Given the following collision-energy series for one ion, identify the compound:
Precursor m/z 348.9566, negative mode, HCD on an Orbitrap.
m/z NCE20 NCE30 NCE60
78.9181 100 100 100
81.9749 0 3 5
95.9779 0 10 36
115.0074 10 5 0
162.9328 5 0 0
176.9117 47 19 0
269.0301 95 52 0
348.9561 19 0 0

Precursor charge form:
[M-H]-
Exercise: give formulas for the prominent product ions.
269.0301 C10H7F2N4OS-; 176.9117 C3H2BrN2S-; 78.9181 Br-
MolecularFormula:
C10H9BrF2N4OS
Best-matching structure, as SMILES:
Cc1cc(C(F)F)nn1CC(=O)Nc1ncc(Br)s1
Identity:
N-(5-bromo-1,3-thiazol-2-yl)-2-[3-(difluoromethyl)-5-methyl-1H-pyrazol-1-yl]acetamide
